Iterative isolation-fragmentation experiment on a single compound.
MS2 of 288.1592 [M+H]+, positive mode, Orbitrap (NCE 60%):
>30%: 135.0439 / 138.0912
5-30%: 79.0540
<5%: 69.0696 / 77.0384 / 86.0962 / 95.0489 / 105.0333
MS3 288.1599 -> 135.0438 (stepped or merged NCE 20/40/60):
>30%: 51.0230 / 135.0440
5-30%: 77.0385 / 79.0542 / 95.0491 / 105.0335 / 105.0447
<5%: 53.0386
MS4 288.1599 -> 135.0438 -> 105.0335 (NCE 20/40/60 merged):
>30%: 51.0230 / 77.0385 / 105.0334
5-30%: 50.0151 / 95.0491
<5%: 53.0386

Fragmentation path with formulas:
C17H22NO3+ -(C9H15NO)-> C8H7O2+ -(CH2O)-> C7H5O+
Question: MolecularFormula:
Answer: C17H21NO3
Question: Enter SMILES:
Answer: O=C(C=CCCc1ccc2c(c1)OCO2)N1CCCCC1
Question: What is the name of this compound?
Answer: Piperanine
